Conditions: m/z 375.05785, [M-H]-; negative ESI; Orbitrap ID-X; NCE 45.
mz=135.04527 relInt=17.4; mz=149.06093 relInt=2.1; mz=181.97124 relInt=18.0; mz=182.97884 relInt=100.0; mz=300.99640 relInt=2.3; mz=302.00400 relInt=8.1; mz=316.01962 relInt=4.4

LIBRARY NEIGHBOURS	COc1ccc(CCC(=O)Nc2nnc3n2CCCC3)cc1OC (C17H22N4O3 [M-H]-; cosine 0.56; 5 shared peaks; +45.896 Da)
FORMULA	C18H17ClN2O3S
PRECURSOR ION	C18H16ClN2O3S-
FRAGMENTS	182.97884 C7H4ClN2S-, 181.97124 C7H3ClN2S-, 135.04527 C8H7O2-
SMILES	COc1ccc(CCC(=O)Nc2nc3ccc(Cl)cc3s2)cc1OC
